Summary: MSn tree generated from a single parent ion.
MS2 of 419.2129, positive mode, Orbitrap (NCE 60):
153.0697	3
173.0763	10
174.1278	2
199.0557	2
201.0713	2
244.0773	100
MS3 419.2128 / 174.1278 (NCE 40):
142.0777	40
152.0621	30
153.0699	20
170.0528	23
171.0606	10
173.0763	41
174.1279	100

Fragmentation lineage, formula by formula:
C26H28FN2O2+, minus C14H12FNO2 gives C12H16N+
ADDUCT	[M+H]+
FORMULA	C26H27FN2O2
SMILES	Cc1cc(C)cc(C2CCCN2Cc2ccc(Oc3ccc(C(N)=O)cc3F)cc2)c1
NAME	Aticaprant
